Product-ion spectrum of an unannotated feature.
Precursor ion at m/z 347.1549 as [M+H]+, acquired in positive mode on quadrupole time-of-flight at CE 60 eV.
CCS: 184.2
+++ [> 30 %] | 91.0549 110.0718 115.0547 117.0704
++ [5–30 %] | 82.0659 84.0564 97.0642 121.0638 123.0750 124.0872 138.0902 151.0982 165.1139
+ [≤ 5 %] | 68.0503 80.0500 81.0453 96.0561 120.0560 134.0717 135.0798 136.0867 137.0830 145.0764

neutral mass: 346.1463
formula: C17H22N4O2S
name: 1-(2,3-dihydro-1H-indene-5-sulfonyl)-4-(5-methyl-1H-1,2,4-triazol-3-yl)piperidine
smiles: Cc1nc(C2CCN(S(=O)(=O)c3ccc4c(c3)CCC4)CC2)n[nH]1
